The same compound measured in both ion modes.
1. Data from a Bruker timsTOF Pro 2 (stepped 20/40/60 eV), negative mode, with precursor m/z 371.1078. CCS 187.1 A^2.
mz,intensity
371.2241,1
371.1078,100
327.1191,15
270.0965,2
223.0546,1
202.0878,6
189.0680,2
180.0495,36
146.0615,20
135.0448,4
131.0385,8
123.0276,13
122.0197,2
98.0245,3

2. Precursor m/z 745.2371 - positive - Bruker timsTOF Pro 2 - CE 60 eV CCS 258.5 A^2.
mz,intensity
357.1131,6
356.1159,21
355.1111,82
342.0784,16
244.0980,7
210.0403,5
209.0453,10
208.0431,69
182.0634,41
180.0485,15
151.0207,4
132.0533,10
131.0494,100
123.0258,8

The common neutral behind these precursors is 372.1151 from 371.1078 as [M-H]-; 372.1149 from 745.2371 as [2M+H]+.
{"formula": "C19H20N2O4S", "fragments": "from the [M-H]- precursor, 327.1191 C18H19N2O2S-, 202.0878 C12H12NO2-, 180.0495 C9H10NOS-, 146.0615 C9H8NO-, 123.0276 C7H7S-", "smiles": "CN1C(=O)CC(C(=O)NCCc2ccc(C(=O)O)cc2)C1c1cccs1", "name": "4-(2-{[1-methyl-5-oxo-2-(thiophen-2-yl)pyrrolidin-3-yl]formamido}ethyl)benzoic acid"}
